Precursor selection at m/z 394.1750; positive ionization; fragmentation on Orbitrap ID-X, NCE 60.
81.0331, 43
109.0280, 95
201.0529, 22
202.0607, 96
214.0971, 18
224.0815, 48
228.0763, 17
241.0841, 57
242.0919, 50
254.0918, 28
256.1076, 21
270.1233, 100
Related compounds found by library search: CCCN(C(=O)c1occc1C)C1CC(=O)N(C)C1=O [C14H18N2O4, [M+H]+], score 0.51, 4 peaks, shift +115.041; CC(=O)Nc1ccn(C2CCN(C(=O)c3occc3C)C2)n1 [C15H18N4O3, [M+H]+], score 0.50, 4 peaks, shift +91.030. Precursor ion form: [M+H]+. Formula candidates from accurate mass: C17H32ClN3OS2 (+0.5 ppm), C13H22F3N9S (+1.6 ppm), C22H23N3O4 (-2.9 ppm), C13H30F2N3O4PS (+3.7 ppm); 51 CHNOPSFCl formulas within 5 ppm. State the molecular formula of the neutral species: C22H23N3O4. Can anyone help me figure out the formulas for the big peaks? 242.0919 C13H12N3O2+; 224.0815 C13H10N3O+; 202.0607 C10H8N3O2+; 109.0280 C6H5O2+; 81.0331 C5H5O+. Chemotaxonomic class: Diazines / Pyrimidines and pyrimidine derivatives. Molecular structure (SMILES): C=C(C)COc1ccc(-c2nc(N)ncc2Oc2ccccc2OCC)c(O)c1.
